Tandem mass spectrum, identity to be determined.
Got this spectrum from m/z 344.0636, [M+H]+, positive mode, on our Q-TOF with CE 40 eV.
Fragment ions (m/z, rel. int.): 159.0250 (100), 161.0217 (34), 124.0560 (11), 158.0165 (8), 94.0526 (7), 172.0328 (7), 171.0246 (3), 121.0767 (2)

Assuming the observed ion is [M+H]+, M is 344.0636 - 1.0073 = 343.0563 Da.
102 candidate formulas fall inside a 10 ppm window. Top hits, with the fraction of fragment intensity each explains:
C11H10FN5O7 -0.3 ppm, 100%
C12H9ClF3N7 +0.9 ppm, 100%
C17H8F3N3O2 -1.6 ppm, 100%
C14H15ClFN3O2S +1.7 ppm, 100%
Fragments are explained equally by C14H15ClFN3O2S and C11H10FN5O7; identified formula C14H15ClFN3O2S (+1.7 ppm, RDBE 8).
Product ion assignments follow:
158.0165 C7H6ClFN+, loss of C7H10N2O2S
124.0560 C7H7FN+, loss of C7H9ClN2O2S
94.0526 C5H6N2+, loss of C9H10ClFNO2S
Substructures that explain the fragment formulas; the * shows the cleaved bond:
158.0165 *Nc1c(C)cc(F)cc1Cl
124.0560 *Nc1c(*)cc(F)cc1C
Compound: Cc1cc(F)cc(Cl)c1NS(=O)(=O)c1ccnn1C1CCC1; Formula: C14H15ClFN3O2S
